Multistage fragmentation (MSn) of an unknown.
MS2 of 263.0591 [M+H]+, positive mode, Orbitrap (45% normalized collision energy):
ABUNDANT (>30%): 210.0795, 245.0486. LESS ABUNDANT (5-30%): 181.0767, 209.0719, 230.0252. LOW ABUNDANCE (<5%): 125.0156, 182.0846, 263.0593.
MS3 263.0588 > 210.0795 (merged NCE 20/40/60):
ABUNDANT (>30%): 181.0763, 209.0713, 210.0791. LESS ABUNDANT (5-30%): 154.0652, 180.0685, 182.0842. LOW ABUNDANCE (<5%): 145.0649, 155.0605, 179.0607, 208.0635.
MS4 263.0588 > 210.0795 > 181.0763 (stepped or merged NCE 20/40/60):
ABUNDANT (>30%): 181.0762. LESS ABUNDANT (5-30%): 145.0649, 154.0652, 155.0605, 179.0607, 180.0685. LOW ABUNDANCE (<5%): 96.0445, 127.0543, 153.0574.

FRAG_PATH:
C13H12ClN2O2+ -(ClH2O)-> C13H10N2O+ -(CHO)-> C12H9N2+
{"formula": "C13H11ClN2O2", "class": "Organoheterocyclic compounds > Pyridines and derivatives > Pyridinecarboxylic acids and derivatives", "smiles": "Cc1c(Cl)cccc1Nc1ncccc1C(=O)O", "name": "Clonixin"}
